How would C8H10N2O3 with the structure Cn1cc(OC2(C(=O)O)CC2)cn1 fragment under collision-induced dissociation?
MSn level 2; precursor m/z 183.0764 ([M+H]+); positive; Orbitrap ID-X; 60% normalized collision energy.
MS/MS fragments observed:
masses <- c(42.0337, 44.0493, 53.0383, 57.0206, 68.0491, 80.0491, 81.0444, 82.0647, 95.0600, 98.0471, 99.0549, 111.0549)
heights <- c(100, 31, 16, 66, 22, 13, 18, 10, 20, 17, 49, 11)
